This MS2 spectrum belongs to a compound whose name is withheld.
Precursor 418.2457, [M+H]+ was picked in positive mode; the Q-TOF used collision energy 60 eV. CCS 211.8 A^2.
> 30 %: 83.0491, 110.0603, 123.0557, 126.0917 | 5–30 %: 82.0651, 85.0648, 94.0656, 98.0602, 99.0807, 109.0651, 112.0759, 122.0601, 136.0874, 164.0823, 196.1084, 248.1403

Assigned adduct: [M+H]+. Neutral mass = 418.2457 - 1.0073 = 417.2384 Da.
Elemental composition C21H31N5O4 (+2.0 ppm, RDBE 9), picked from 65 formulas within 10 ppm.
With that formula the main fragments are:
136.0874 C7H10N3+, loss of C14H22N2O4
126.0917 C7H12NO+, loss of C14H20N4O3
123.0557 C6H7N2O+, loss of C15H25N3O3
110.0603 C6H8NO+, loss of C15H24N4O3
85.0648 C5H9O+, loss of C16H23N5O3
83.0491 C5H7O+, loss of C16H25N5O3
82.0651 C5H8N+, loss of C16H24N4O4
Bond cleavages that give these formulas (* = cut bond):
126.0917 *CN1CCC(*)(OC)CC1
110.0603 *N1CCC(*)(OC)CC1
85.0648 *C1CCOCC1
83.0491 *C1CCOCC1
What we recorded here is 1-[(3-cyclopentyl-1,2,4-oxadiazol-5-yl)methyl]-4-methoxy-4-[3-(oxan-4-yl)-1,2,4-oxadiazol-5-yl]piperidine, with formula C21H31N5O4 and SMILES COC1(c2nc(C3CCOCC3)no2)CCN(Cc2nc(C3CCCC3)no2)CC1.
